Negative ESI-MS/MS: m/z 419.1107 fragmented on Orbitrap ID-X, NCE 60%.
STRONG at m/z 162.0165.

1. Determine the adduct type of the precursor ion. [M+Cl]-
2. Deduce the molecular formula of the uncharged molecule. C17H19F3N4O3
3. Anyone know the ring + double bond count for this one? 9
4. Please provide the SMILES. CC1Cc2c(C(=O)NCCOc3ncccc3C(F)(F)F)n[nH]c2C(C)O1
